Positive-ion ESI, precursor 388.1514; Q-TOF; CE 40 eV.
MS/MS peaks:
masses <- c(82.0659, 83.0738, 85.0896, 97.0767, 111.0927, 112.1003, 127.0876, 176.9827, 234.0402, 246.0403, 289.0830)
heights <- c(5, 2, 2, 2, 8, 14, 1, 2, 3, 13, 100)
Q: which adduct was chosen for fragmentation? [M+H]+. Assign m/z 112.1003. C6H12N2+. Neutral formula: C17H23F2N3O3S. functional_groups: amide; tertiary amine; sulfonamide; benzene ring; pyrrolidine; aryl fluoride. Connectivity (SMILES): O=C(CN1CCCN(S(=O)(=O)c2cc(F)cc(F)c2)CC1)N1CCCC1.
